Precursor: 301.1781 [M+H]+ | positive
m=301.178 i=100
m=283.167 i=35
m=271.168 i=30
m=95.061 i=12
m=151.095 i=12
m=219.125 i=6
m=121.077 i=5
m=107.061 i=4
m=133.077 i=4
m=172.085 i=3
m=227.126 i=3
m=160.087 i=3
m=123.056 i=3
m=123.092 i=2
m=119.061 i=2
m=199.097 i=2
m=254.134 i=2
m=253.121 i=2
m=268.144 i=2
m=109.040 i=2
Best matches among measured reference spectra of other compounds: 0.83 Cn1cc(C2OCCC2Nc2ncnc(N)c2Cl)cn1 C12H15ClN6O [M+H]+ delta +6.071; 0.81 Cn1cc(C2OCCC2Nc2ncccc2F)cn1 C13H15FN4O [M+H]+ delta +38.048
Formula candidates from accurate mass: C15H20N6O (+3.2 ppm), C10H26FN4O3P (-6.1 ppm), C10H20F4N6 (+7.5 ppm), C16H25FO4 (-9.5 ppm); 22 CHNOPSFCl formulas within 10 ppm
Based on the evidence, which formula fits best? C15H20N6O
Translate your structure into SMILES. Cn1cc(C2OCCC2Nc2cc(NC3CC3)ncn2)cn1
Which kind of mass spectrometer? Bruker timsTOF Pro 2
Collision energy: 20/40/60 eV combined
